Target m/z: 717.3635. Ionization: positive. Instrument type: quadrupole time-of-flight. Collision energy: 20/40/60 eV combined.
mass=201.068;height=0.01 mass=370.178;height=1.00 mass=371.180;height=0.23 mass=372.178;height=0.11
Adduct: [2M+Na]+
Formula: C15H29N3O4S
Smiles: CCS(=O)(=O)N1CCN(C(=O)NC2CC(C)(C)OC2(C)C)CC1
